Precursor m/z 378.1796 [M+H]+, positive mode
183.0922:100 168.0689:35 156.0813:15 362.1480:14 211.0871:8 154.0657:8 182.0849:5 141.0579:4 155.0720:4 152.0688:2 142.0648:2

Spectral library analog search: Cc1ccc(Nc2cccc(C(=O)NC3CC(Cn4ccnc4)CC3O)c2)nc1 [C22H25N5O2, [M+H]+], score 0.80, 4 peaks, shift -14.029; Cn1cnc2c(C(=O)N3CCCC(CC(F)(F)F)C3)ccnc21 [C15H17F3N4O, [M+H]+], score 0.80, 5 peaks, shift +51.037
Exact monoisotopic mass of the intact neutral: 377.1715
Formula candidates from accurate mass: C17H24ClN7O (-2.0 ppm), C20H22F3N3O (+2.2 ppm), C16H29FN3O2PS (+5.6 ppm), C11H24N9O4P (+9.1 ppm); 73 CHNOPSFCl formulas within 10 ppm
What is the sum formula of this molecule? C20H22F3N3O
Write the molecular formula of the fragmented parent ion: C20H23F3N3O+
So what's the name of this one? N,N-dimethyl-4-{5-[4-(trifluoromethyl)piperidine-1-carbonyl]pyridin-3-yl}aniline
Structure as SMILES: CN(C)c1ccc(-c2cncc(C(=O)N3CCC(C(F)(F)F)CC3)c2)cc1
Which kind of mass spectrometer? Bruker timsTOF Pro 2
CE: 60 eV
Collision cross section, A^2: 205.9
